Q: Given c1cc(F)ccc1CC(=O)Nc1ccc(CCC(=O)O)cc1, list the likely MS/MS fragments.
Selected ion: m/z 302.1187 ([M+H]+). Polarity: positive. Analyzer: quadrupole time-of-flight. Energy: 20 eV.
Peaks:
x:106.0656 rel_int:19 assignment:C7H8N+,
x:242.0981 rel_int:100 assignment:C15H13FNO+,
x:256.1135 rel_int:3 assignment:C16H15FNO+,
x:284.1089 rel_int:15 assignment:C17H15FNO2+,
x:302.1194 rel_int:13 assignment:C17H17FNO3+
CCS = 174.0
